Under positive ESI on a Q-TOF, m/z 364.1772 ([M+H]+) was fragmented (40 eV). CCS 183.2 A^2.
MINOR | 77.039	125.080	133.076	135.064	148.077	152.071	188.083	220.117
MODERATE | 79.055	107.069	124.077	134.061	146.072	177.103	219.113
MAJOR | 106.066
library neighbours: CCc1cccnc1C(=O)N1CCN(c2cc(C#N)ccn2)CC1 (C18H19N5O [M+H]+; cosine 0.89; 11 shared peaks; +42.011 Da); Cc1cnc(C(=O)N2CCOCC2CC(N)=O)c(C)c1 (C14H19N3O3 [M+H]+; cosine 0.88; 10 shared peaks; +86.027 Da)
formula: C20H21N5O2
diagnostic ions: 77.039 = phenyl
name: 4-(6-ethylpyridine-2-carbonyl)-3-(1-phenyl-1H-1,2,4-triazol-5-yl)morpholine
smiles: CCc1cccc(C(=O)N2CCOCC2c2ncnn2-c2ccccc2)n1
